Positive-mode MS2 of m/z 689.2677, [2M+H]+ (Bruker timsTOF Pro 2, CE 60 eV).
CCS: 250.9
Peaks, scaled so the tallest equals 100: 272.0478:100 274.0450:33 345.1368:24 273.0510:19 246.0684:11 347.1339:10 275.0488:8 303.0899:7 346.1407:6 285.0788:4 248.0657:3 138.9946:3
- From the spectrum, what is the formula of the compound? C19H21ClN2O2
- Determine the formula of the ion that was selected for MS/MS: C38H43Cl2N4O4+
- Give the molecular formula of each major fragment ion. 345.1368 C19H22ClN2O2+, 303.0899 C16H16ClN2O2+, 285.0788 C16H14ClN2O+, 272.0478 C15H11ClNO2+, 246.0684 C14H13ClNO+, 138.9946 C7H4ClO+
- Assigned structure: Cc1ccc(NC(=O)c2ccccc2Cl)cc1C(=O)N(C)C(C)C
